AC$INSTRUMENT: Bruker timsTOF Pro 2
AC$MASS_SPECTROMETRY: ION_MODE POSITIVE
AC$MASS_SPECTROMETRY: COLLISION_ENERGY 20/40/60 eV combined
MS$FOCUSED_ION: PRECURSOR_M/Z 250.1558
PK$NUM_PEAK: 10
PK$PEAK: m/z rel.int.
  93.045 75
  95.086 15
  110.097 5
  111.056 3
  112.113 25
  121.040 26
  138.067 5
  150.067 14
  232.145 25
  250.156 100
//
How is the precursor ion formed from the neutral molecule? [M+H]+. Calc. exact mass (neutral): 249.1477. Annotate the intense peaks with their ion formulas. 232.145 C13H18N3O+, 121.040 C6H5N2O+, 112.113 C7H14N+, 95.086 C7H11+, 93.045 C5H5N2+. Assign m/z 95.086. C7H11+. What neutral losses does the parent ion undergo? H2O (water) to 232.145. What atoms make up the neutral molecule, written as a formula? C13H19N3O2. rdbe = 6. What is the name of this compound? [1-(5-methylpyrazine-2-carbonyl)azepan-4-yl]methanol. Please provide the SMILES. Cc1cnc(C(=O)N2CCCC(CO)CC2)cn1.
